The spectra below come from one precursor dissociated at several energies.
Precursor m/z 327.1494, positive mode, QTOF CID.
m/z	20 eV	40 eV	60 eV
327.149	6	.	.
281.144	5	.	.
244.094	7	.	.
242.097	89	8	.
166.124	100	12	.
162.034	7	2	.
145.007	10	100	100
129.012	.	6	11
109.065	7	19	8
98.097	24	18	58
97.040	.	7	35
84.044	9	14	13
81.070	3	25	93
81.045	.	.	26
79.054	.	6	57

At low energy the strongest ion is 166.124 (C10H16NO+), but at high energy 145.007 (C4H5N2O2S+) outgrows it.
{"adduct": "[M+H]+", "formula": "C14H22N4O3S", "smiles": "C=CCNC(=O)C1(NS(=O)(=O)c2cnn(C)c2)CCCCC1"}
